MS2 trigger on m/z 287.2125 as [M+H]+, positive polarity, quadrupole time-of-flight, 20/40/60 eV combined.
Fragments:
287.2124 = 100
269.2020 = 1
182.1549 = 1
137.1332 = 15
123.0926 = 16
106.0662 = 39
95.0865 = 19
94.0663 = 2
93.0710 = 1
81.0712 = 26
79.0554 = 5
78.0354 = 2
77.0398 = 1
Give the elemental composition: C18H26N2O
Identify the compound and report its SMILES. n1ccccc1CCNC(=O)C1CCCC2CCCCC21
Assigned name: N-[2-(pyridin-2-yl)ethyl]-decahydronaphthalene-1-carboxamide
